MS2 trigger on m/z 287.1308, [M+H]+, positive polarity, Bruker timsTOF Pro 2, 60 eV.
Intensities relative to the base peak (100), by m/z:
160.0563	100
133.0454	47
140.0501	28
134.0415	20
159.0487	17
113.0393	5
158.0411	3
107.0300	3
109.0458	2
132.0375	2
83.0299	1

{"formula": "C15H15FN4O", "smiles": "CCCc1nnc(NCc2cc(F)cc3cccnc23)o1", "name": "N-[(6-fluoroquinolin-8-yl)methyl]-5-propyl-1,3,4-oxadiazol-2-amine"}
